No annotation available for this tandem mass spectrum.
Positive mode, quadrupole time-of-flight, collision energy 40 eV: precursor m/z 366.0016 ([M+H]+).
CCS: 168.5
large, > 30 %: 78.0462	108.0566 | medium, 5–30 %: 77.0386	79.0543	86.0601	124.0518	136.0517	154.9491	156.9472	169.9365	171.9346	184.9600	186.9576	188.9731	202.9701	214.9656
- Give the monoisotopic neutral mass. 364.9933
- Composition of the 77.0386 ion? C6H5+
- Formula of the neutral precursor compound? C12H16BrNO5S
- Groups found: methoxy; sulfonamide; benzene ring; morpholine; aryl bromide
- Report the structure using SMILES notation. Brc1cc(OC)c(S(=O)(=O)N2CCOCC2)cc1OC
